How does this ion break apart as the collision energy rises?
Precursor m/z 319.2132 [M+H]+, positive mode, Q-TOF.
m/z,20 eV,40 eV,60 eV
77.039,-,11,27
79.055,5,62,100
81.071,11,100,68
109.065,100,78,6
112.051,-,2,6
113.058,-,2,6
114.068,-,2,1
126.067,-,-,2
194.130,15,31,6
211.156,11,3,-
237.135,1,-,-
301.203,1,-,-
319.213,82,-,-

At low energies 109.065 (C7H9O+) dominates the spectrum; 79.055 (C6H7+) does so at high energies.
Key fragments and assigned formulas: 211.156 C10H19N4O+; 194.130 C10H16N3O+; 109.065 C7H9O+; 81.071 C6H9+; 79.055 C6H7+; 77.039 C6H5+. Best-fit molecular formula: C17H26N4O2. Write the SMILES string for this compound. CC(C(=O)NC1CCCCC1Cc1n[nH]c(=O)n1C)=C1CCC1.
